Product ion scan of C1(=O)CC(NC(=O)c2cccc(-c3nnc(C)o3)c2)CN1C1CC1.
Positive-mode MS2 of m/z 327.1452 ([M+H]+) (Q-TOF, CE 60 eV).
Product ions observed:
• 68.0499:368 C4H6N+
• 77.0386:104 C6H5+
• 80.0497:133 C5H6N+
• 90.0340:393 C6H4N+
• 94.0654:110 C6H8N+
• 96.0810:1000 C6H10N+
• 116.0498:231 C8H6N+
• 118.0285:141 C7H4NO+
• 124.0758:314 C7H10NO+
• 144.0450:207 C9H6NO+
• 148.0404:115 C8H6NO2+
• 159.0552:86 C9H7N2O+
CCS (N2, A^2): 179.5
